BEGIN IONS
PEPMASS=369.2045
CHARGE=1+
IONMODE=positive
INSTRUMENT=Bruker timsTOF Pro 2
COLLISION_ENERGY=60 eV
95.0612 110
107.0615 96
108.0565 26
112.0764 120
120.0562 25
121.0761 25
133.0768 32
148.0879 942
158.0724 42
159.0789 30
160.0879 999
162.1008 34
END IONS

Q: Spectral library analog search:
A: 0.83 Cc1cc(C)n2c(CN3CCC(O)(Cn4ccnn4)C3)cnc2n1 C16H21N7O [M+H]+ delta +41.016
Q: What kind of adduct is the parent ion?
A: [M+H]+
Q: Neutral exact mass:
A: 368.1961
Q: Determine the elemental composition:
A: C19H24N6O2
Q: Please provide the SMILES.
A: Cc1cc(C)n2c(CN3CCOC(C)C3c3nc(C4CC4)no3)cnc2n1
